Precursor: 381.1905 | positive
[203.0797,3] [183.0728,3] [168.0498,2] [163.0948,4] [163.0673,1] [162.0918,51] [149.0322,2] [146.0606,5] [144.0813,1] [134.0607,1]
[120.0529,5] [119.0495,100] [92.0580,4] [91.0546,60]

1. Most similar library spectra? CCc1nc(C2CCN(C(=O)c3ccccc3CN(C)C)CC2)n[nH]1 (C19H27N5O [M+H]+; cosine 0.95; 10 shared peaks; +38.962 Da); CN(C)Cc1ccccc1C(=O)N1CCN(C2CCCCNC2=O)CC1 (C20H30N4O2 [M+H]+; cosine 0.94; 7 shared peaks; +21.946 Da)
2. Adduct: [M+H]+
3. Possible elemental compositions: C19H23F3N4O (+2.2 ppm), C14H30ClN6O2P (-6.4 ppm), C15H30Cl2N6O (-6.8 ppm), C10H27ClF2N8O3 (-8.0 ppm); 73 CHNOPSFCl formulas within 10 ppm
4. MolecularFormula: C19H23F3N4O
5. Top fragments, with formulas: 183.0728 C9H9F2N2+, 162.0918 C10H12NO+, 146.0606 C9H8NO+, 119.0495 C8H7O+, 91.0546 C7H7+
6. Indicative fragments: 91.0546 = benzyl/tropylium
7. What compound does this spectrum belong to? dimethyl[(2-{3-[5-(trifluoromethyl)-1H-imidazol-2-yl]piperidine-1-carbonyl}phenyl)methyl]amine
8. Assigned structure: c1(CN(C)C)ccccc1C(=O)N1CCCC(c2ncc(C(F)(F)F)[nH]2)C1
9. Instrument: Bruker timsTOF Pro 2
10. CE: 60 eV
11. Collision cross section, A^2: 178.6
